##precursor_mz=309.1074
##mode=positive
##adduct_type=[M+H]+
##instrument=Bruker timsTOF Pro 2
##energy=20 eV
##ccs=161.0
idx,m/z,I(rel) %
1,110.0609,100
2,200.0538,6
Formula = C15H17FN2O2S
Fragments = 200.0538 C9H11FNOS+
Groups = amide; thioether; benzene ring; aryl fluoride
Smiles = Cc1noc(C)c1CSCC(=O)NCc1ccc(F)cc1
